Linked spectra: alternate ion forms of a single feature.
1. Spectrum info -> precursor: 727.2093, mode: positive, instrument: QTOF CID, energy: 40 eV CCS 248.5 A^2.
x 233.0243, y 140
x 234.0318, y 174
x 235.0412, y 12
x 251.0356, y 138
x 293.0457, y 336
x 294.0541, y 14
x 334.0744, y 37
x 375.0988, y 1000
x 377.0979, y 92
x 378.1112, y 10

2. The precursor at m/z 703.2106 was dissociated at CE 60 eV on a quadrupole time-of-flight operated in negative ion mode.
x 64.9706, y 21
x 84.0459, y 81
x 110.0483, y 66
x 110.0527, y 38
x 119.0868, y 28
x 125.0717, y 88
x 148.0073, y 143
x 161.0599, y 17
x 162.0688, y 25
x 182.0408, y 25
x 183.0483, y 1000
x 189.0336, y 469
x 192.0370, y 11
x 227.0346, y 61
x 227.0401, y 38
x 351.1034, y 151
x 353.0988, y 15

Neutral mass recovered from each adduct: 352.1100 from 727.2093 as [2M+Na]+, 352.1089 from 703.2106 as [2M-H]-.
- Molecular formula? C16H20N2O5S
- Give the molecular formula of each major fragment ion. from the [2M+Na]+ precursor, 375.0988 C16H20N2NaO5S+, 334.0744 C16H16NO5S+, 233.0243 C10H10NaO3S+
- Common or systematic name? 3-[(3,5-dimethyl-1,2-oxazol-4-yl)(methyl)sulfamoyl]-4-(propan-2-yl)benzoic acid
- Structure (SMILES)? Cc1noc(C)c1N(C)S(=O)(=O)c1cc(C(=O)O)ccc1C(C)C
